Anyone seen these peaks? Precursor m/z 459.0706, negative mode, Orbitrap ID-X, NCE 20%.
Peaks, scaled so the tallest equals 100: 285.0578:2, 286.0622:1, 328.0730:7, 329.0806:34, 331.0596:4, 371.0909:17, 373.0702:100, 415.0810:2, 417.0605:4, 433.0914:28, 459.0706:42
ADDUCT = [M-H]-
FORMULA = C25H16O9
GROUPS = carboxylic acid; ester; lactone; benzene ring
NAME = 5-Carboxyfluorescein diacetate
SMILES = C12(OC(=O)c3cc(C(=O)O)ccc31)c1ccc(OC(C)=O)cc1Oc1cc(OC(C)=O)ccc12
